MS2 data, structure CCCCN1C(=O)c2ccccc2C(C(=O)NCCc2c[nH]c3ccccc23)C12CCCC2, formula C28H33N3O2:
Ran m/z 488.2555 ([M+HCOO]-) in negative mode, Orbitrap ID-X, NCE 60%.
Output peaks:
#mass;rel_int
303.112;0.034
256.169;1.000
183.080;0.870
181.064;0.024
160.039;0.707
157.101;0.137
68.050;0.035
44.998;0.519
41.998;0.260
